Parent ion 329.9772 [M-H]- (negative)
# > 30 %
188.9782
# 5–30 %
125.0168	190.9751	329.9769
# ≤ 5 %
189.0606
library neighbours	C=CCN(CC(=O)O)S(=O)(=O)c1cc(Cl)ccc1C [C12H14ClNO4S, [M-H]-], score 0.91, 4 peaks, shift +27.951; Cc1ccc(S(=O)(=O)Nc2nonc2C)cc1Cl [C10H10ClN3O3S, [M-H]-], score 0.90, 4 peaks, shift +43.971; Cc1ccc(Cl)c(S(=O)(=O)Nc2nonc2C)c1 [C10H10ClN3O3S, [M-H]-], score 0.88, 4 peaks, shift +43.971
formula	C13H11Cl2NO3S
groups	phenol; aniline nitrogen; sulfonamide; benzene ring; aryl chloride
smiles	Cc1c(Cl)cccc1S(=O)(=O)Nc1cc(Cl)ccc1O
name	3-chloro-N-(5-chloro-2-hydroxyphenyl)-2-methylbenzene-1-sulfonamide
instrument	Bruker timsTOF Pro 2
collision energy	stepped 20/40/60 eV
ccs	165.2
